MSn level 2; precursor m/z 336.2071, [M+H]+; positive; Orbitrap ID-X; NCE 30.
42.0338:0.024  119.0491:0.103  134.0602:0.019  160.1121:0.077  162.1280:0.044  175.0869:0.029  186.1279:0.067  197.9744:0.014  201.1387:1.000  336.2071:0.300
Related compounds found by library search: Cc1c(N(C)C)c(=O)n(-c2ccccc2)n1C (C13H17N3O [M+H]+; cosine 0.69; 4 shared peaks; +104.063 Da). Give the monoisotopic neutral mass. 335.1998. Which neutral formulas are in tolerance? C21H25N3O (+0.2 ppm), C8H24F3N9O2 (-2.0 ppm), C13H29N5O3S (+2.1 ppm); 10 CHNOPSFCl formulas within 5 ppm. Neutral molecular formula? C21H25N3O. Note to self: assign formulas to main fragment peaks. 201.1387 C13H17N2+; 160.1121 C11H14N+; 119.0491 C8H7O+. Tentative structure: CC(=NNC(=O)c1ccccc1C)c1ccc(N2CCCCC2)cc1.
